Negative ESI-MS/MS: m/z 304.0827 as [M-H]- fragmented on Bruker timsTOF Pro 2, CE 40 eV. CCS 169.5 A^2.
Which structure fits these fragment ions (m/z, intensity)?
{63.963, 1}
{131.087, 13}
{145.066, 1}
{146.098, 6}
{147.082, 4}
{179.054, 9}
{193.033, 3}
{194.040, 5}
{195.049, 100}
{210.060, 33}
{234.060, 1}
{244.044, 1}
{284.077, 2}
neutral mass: 305.0897
precursor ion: C13H16F2NO3S-
formula: C13H17F2NO3S
groups: alcohol; sulfonamide; benzene ring
smiles: O=S(=O)(NCC(F)(F)CO)c1ccc2c(c1)CCCC2
name: N-(2,2-difluoro-3-hydroxypropyl)-5,6,7,8-tetrahydronaphthalene-2-sulfonamide
